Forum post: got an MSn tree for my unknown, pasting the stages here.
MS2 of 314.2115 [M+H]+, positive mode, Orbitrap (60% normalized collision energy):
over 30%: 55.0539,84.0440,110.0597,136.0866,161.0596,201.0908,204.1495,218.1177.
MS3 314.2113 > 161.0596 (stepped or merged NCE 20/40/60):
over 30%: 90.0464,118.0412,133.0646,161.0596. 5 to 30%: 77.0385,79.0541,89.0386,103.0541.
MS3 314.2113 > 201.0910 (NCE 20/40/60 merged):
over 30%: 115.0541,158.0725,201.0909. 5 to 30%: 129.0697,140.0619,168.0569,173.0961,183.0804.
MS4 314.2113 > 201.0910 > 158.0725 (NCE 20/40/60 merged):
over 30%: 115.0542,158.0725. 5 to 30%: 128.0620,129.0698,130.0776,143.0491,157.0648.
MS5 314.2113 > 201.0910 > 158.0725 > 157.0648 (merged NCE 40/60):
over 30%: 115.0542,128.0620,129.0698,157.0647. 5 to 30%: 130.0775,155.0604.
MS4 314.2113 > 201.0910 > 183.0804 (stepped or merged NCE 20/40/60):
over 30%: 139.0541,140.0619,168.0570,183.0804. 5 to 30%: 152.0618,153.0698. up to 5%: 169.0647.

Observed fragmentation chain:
C20H28NO2+ -(C10H19N)-> C10H9O2+
C20H28NO2+ -(C7H15N)-> C13H13O2+ -(C2H3O)-> C11H10O+ -(H)-> C11H9O+
C20H28NO2+ -(C7H15N)-> C13H13O2+ -(H2O)-> C13H11O+
Write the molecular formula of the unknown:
C20H27NO2
SMILES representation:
COc1ccc(C2CC(=O)C=C(NC3CCCCCC3)C2)cc1
